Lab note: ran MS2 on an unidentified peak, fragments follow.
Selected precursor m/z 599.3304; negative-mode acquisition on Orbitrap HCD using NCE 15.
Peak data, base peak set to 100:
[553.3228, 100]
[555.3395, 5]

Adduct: [M+HCOO]-
Neutral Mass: 554.3320
Precursor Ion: C34H45F2N2O5-
Fragments: 555.3395 C33H45F2N2O3-; 553.3228 C33H43F2N2O3-
Neutral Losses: CH2O2 (formic acid from the adduct) to 553.3228
Formula: C33H44F2N2O3
Rdbe: 12
Groups: amide; ketone; nitrile
Smiles: CC1(C)CCC2(NC(=O)C(C)(F)F)CCC3(C)C(C(=O)C=C4C5(C)C=C(C#N)C(=O)C(C)(C)C5CCC43C)C2C1
Name: Omaveloxolone
